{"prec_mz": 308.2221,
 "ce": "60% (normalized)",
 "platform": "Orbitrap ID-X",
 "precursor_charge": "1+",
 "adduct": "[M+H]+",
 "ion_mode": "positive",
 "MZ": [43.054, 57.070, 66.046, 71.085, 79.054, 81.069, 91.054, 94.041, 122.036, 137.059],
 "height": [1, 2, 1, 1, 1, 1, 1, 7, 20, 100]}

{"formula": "C18H29NO3", "smiles": "CCCCCCCCCC(=O)NCc1ccc(O)c(OC)c1", "name": "n-vanillyldecanamide", "reported_from": "Capsicum annuum"}
